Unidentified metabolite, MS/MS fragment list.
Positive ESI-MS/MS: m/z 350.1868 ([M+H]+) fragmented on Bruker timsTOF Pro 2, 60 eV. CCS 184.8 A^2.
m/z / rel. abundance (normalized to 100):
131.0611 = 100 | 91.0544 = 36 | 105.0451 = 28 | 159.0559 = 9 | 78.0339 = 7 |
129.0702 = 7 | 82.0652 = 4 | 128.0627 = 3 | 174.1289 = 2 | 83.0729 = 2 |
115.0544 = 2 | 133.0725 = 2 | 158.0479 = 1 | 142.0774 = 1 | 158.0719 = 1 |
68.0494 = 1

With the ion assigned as [M+H]+, the free molecule has mass 350.1868 - 1.0073 = 349.1795.
Accurate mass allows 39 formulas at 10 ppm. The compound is C21H23N3O2 (+1.4 ppm, 12 rings plus double bonds).
Product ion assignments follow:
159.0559 C9H7N2O+, loss of C12H17NO
131.0611 C8H7N2+, loss of C13H17NO2
129.0702 C10H9+, loss of C11H15N3O2
128.0627 C10H8+, loss of C11H16N3O2
91.0544 C7H7+, loss of C14H17N3O2; benzyl/tropylium
82.0652 C5H8N+, loss of C16H16N2O2
78.0339 C5H4N+, loss of C16H20N2O2
Candidate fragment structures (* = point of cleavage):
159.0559 *C(=O)Cc1cn2ccccc2n1
131.0611 *Cc1cn2ccccc2n1
91.0544 *Cc1ccccc1
Name: 1-[2-benzyl-2-(hydroxymethyl)pyrrolidin-1-yl]-2-{imidazo[1,2-a]pyridin-2-yl}ethan-1-one; Formula: C21H23N3O2; SMILES: O=C(Cc1cn2ccccc2n1)N1CCCC1(CO)Cc1ccccc1
